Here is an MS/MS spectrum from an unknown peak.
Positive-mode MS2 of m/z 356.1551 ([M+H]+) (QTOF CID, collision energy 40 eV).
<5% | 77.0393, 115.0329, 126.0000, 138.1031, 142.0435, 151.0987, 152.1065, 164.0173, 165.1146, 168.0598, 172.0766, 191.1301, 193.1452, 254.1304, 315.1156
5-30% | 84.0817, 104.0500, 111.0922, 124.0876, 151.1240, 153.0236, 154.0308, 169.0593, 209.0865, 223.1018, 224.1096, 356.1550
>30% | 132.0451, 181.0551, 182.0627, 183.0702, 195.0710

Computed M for [M+H]+: 356.1551 - 1.0073 = 355.1478
Only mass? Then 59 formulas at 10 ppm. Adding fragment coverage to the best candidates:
C15H22FN5O2S 0.0 ppm, 96%
C18H21N5OS +3.2 ppm, 95%
C15H19F2N5O3 +6.3 ppm, 95%
Fragments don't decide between C18H21N5OS and C15H22FN5O2S here. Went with C18H21N5OS (+3.2 ppm, RDBE 11).
Subformula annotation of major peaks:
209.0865 C9H13N4S+, loss of C9H9NO
195.0710 C8H11N4S+, loss of C10H11NO
183.0702 C7H11N4S+, loss of C11H11NO
181.0551 C7H9N4S+, loss of C11H13NO
132.0451 C8H6NO+, loss of C10H16N4S
104.0500 C7H6N+, loss of C11H16N4OS
84.0817 C5H10N+, loss of C13H12N4OS; tetrahydropyridinium (piperidine type)
Rough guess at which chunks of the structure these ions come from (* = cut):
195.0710 *CSc1nnc(N2CCCCC2)n1*
183.0702 *Sc1nnc(N2CCCCC2)n1*
181.0551 *Sc1nnc(N2CCCCC2)n1*
132.0451 *Cc1nc2ccccc2o1
Which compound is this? 2-({[4-cyclopropyl-5-(piperidin-1-yl)-4H-1,2,4-triazol-3-yl]sulfanyl}methyl)-1,3-benzoxazole, C18H21N5OS, SMILES c1ccc2oc(CSc3nnc(N4CCCCC4)n3C3CC3)nc2c1.
